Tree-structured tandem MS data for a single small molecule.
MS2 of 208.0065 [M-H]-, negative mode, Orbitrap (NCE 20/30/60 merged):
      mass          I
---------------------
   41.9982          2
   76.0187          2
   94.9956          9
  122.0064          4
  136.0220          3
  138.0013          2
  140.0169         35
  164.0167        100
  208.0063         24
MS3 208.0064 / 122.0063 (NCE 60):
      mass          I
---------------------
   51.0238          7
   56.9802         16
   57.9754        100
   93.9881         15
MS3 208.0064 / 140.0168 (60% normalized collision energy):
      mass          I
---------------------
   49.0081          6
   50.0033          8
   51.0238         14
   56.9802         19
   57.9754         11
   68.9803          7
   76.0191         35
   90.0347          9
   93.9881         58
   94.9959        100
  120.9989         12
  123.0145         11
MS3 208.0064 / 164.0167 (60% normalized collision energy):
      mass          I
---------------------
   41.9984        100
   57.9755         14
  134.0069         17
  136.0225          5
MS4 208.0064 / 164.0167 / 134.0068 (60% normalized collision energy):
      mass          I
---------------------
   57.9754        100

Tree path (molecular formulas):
C9H6NO3S-, minus C3H2O3 gives C6H4NS-
C9H6NO3S-, minus C3O2 gives C6H6NOS-
C9H6NO3S-, minus CO2 gives C8H6NOS-, minus CH2O gives C7H4NS-
What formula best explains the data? C9H7NO3S
Compound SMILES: O=C1CSc2cc(C(=O)O)ccc2N1
